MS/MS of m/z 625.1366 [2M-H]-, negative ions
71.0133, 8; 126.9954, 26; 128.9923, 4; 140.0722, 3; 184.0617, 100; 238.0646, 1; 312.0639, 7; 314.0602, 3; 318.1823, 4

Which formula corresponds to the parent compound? C14H16ClNO5. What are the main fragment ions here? 184.0617 C8H10NO4-; 126.9954 C6H4ClO-; 71.0133 C3H3O2-. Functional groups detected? carboxylic acid; amide; benzene ring; morpholine; aryl chloride. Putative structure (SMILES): C1OCCN(C(=O)CCOc2ccc(Cl)cc2)C1C(=O)O. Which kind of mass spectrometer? Bruker timsTOF Pro 2. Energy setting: 40 eV. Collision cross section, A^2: 236.7.
